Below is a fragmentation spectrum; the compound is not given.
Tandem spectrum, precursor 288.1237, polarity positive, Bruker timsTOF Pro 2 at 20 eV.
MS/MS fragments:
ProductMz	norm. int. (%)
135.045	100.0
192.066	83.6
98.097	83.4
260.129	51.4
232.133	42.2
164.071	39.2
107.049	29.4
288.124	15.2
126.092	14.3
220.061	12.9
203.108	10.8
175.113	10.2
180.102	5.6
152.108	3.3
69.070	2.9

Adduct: [M+H-NH3]+
Formula: C16H20N2O4
Smiles: NC(=O)CN(C(=O)C1COc2ccccc2O1)C1CCCC1
Name: 2-[N-cyclopentyl-1-(2,3-dihydro-1,4-benzodioxin-2-yl)formamido]acetamide
